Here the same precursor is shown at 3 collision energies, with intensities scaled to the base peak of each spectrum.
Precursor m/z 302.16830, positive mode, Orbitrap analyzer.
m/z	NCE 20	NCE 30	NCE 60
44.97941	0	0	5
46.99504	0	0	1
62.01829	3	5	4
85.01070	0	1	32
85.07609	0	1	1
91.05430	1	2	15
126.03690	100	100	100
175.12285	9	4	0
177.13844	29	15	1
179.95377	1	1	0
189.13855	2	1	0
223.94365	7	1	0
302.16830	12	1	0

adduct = [M+H]+
fragments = 177.13844 C11H17N2+, 126.03690 C6H8NS+, 91.05430 C7H7+
formula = C17H23N3S
name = 1-benzyl-4-[(2,4-dimethyl-1,3-thiazol-5-yl)methyl]piperazine
smiles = Cc1nc(C)c(CN2CCN(Cc3ccccc3)CC2)s1
